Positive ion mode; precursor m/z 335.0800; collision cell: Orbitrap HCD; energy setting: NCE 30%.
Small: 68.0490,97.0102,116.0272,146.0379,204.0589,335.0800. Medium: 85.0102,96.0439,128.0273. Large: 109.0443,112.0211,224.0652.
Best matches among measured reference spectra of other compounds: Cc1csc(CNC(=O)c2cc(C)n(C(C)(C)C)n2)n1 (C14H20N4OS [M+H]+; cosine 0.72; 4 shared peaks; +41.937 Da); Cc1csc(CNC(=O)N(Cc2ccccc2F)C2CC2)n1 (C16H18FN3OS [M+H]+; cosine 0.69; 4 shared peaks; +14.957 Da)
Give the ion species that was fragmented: [M+H]+
Empirical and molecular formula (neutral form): C15H15FN4S2
Which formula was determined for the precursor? C15H16FN4S2+
MS2 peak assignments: 224.0652 C10H11FN3S+; 112.0211 C5H6NS+; 109.0443 C7H6F+
Which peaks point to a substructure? 109.0443 = fluorobenzyl
Structural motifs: thioether, benzene ring, thiophene, aryl fluoride
Proposed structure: Cc1nnc(SCc2ccccc2F)n1NCc1cccs1
What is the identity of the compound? 3-[(2-fluorobenzyl)sulfanyl]-5-methyl-N-(2-thienylmethyl)-4H-1,2,4-triazol-4-amine
